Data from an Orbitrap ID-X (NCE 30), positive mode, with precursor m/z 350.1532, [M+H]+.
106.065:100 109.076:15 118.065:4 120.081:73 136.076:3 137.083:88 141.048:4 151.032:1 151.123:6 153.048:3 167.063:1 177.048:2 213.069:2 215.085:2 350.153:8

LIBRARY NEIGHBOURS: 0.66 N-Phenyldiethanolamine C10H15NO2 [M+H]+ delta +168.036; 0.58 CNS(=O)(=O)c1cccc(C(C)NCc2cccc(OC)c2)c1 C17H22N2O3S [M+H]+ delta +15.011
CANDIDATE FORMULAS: C17H23N3O3S (-0.3 ppm), C15H17F2N7O (-1.0 ppm), C17H21ClFN5 (-2.9 ppm), C14H21F6NO2 (-4.9 ppm); 33 CHNOPSFCl formulas within 5 ppm
FORMULA: C17H23N3O3S
SMILES: c1ccccc1N(CCO)S(=O)(=O)c1cn(C)nc1C1CCCC1
